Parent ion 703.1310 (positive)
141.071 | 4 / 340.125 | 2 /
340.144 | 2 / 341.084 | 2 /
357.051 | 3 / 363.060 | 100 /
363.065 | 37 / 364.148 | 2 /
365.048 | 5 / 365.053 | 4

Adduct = [2M+Na]+
Formula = C12H15F3N2O4S
Rdbe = 5
Smiles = CCC(C)N(CC(=O)O)S(=O)(=O)c1cccnc1C(F)(F)F
Instrument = Bruker timsTOF Pro 2
Collision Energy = 40 eV
Ccs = 240.8
